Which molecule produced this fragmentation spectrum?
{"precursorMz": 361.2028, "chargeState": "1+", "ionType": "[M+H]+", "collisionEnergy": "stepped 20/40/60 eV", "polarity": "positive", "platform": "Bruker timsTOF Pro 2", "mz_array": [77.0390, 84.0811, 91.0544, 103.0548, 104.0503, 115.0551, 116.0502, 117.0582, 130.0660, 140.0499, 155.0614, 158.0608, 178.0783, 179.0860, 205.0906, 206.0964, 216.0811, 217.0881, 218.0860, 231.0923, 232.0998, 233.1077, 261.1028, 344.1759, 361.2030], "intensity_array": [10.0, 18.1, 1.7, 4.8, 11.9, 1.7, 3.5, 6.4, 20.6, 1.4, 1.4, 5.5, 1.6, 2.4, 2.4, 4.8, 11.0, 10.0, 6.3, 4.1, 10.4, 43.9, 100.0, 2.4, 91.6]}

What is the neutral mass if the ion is [M+H]+? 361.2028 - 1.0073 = 360.1955 Da.
Candidates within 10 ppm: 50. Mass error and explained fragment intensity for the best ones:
C22H24N4O +1.4 ppm, 100%
C12H22F2N10O +2.5 ppm, 90%
C14H28N6O3S +3.2 ppm, 87%
C9H29ClN10OS +5.6 ppm, 74%
C15H21FN10 +5.7 ppm, 100%
Same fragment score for C22H24N4O and C15H21FN10; reported formula C22H24N4O (error +1.4 ppm, RDBE 13).
Can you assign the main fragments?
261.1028 C17H13N2O+, loss of C5H12N2
233.1077 C16H13N2+, loss of C6H12N2O
232.0998 C16H12N2+, loss of C6H13N2O
217.0881 C16H11N+, loss of C6H14N3O
216.0811 C16H10N+, loss of C6H15N3O
84.0811 C5H10N+, loss of C17H15N3O; tetrahydropyridinium (piperidine type)
77.0390 C6H5+, loss of C16H20N4O; phenyl
Fragment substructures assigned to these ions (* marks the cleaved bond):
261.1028 *C(=O)c1cn(-c2ccccc2)nc1-c1ccccc1C
233.1077 *c1cn(-c2ccccc2)nc1-c1ccccc1C
232.0998 *c1cn(-c2ccccc2)nc1-c1ccccc1C
84.0811 *C1CCCNC1
Answer: 3-(2-methylphenyl)-1-phenyl-N-[(3S)-piperidin-3-yl]-1H-pyrazole-4-carboxamide; C22H24N4O; Cc1ccccc1-c1nn(-c2ccccc2)cc1C(=O)NC1CCCNC1
